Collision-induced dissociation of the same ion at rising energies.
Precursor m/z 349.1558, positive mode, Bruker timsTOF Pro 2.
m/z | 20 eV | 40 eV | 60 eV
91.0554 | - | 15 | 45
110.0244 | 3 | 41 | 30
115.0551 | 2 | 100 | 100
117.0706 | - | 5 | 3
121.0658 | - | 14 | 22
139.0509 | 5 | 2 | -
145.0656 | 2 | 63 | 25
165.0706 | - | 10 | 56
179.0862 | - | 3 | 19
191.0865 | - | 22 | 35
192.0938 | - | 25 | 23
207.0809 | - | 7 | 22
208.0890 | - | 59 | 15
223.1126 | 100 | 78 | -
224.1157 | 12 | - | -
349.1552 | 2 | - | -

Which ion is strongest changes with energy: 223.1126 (C16H15O+) at the low end, 115.0551 (C9H7+) at the high end.
Q: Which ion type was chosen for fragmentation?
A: [M+H]+
Q: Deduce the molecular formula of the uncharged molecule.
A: C21H20N2O3
Q: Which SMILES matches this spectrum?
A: COc1ccc2c(c1)CN(C(=O)c1ncoc1C)C(c1ccccc1)C2
